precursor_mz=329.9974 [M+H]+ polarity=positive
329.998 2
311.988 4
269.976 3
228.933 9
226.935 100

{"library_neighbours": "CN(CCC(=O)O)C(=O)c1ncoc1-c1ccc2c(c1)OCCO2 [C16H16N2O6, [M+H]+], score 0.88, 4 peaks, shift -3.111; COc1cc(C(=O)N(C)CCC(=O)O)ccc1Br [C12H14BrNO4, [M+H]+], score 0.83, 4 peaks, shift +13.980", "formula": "C12H12BrNO5", "fragments": "311.988 C12H11BrNO4+, 226.935 C8H4BrO3+", "rdbe": "7", "smiles": "CC(CC(=O)O)NC(=O)c1cc2c(cc1Br)OCO2", "instrument": "Bruker timsTOF Pro 2", "collision_energy": "20 eV", "ccs": "158.8"}
